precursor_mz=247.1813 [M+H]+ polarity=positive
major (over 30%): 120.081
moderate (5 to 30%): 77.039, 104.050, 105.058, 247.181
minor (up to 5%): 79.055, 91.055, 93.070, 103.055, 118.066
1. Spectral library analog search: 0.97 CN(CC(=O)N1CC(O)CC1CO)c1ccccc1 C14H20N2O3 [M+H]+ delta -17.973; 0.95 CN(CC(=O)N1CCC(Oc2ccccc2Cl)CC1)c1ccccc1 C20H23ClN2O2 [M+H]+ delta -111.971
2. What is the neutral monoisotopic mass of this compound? 246.1732
3. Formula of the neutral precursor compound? C15H22N2O
4. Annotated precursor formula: C15H23N2O+
5. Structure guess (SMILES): CN(CC(=O)NC1CCCCC1)c1ccccc1
6. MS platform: Bruker timsTOF Pro 2
7. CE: stepped 20/40/60 eV
8. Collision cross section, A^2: 164.6
